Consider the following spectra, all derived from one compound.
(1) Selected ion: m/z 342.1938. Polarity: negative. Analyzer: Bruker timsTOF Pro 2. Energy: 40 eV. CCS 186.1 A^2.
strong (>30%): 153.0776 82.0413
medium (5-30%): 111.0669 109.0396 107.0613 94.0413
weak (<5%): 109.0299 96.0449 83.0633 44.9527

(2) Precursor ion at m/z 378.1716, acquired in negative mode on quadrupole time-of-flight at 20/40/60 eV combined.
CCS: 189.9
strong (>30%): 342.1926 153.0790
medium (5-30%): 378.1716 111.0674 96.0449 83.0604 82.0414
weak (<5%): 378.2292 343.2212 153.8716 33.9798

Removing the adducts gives 343.2011 from 342.1938 as [M-H]-; 343.2022 from 378.1716 as [M+Cl]-.
{"formula": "C18H25N5O2", "fragments": "from the [M+Cl]- precursor, 342.1926 C18H24N5O2-, 153.0790 C6H9N4O-, 111.0674 C4H7N4-, 96.0449 C5H6NO-, 82.0414 C3H4N3-", "smiles": "Cn1nncc1CNC(=O)CC1(O)CCCN(Cc2ccccc2)C1"}
